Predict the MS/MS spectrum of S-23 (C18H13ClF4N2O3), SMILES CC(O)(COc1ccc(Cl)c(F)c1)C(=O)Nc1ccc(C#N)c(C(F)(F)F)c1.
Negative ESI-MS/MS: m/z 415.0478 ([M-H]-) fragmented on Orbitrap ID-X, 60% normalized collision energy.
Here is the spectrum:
<productMz>57.034 144.986 170.022 185.033</productMz>
<ab>29 999 37 275</ab>
